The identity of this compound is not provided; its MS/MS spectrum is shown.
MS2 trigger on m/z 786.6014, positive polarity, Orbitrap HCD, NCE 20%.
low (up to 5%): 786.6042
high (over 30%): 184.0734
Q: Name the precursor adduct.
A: [M]+
Q: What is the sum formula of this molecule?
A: C44H85NO8P+
Q: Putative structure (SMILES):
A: CCCCCCCCC=CCCCCCCCC(=O)OCC(COP(=O)(O)OCC[N+](C)(C)C)OC(=O)CCCCCCCC=CCCCCCCCC
